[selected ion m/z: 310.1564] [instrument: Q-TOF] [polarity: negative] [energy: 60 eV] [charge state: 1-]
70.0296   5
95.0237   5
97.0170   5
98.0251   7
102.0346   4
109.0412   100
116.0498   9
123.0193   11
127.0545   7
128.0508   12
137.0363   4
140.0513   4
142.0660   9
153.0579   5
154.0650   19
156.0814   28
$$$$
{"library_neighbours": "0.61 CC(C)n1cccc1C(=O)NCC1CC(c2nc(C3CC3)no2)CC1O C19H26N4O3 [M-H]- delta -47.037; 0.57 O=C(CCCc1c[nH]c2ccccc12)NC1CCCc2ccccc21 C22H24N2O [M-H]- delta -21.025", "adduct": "[M-H]-", "formula": "C18H21N3O2", "smiles": "o1nc(CC)c(NC(=O)N2Cc3ccccc3C3(CC3)C2)c1C"}
